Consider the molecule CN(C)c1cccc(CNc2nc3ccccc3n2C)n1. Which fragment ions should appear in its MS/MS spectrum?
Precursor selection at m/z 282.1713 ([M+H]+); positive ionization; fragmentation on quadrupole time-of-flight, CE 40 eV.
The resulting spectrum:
**STRONG** 94.0656 [C6H8N+] / 106.0656 [C7H8N+] / 135.0921 [C8H11N2+] / 136.0995 [C8H12N2+]
**MEDIUM** 77.0391 [C6H5+] / 120.0685 [C7H8N2+] / 146.0718 [C8H8N3+] / 147.0793 [C8H9N3+] / 282.1716 [C16H20N5+]
CCS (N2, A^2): 165.1
